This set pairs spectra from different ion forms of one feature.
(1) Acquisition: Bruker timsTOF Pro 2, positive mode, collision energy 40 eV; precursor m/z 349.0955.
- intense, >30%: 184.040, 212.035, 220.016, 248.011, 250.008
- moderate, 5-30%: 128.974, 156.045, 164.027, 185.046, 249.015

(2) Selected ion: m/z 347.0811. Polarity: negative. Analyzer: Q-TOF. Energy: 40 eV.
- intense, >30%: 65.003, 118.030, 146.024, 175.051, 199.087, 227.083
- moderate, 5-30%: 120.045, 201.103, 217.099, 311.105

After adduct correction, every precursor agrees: 348.0882 from 349.0955 as [M+H]+, 348.0884 from 347.0811 as [M-H]-.
Q: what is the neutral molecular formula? C17H17ClN2O4. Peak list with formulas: from the [M+H]+ precursor, 248.011 C12H7ClNO3+, 220.016 C11H7ClNO2+, 212.035 C12H6NO3+, 184.040 C11H6NO2+, 128.974 C5H2ClO2+. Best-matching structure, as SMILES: C1CC(O)CN(C(=O)c2cccc(NC(=O)c3ccc(Cl)o3)c2)C1.
